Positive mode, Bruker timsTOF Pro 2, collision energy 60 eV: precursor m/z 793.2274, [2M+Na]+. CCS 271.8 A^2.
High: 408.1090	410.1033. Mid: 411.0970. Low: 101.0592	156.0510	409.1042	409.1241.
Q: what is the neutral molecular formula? C20H20ClN3O3. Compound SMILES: COc1ccccc1-c1nn(C)cc1C(=O)NCCOc1ccc(Cl)cc1.
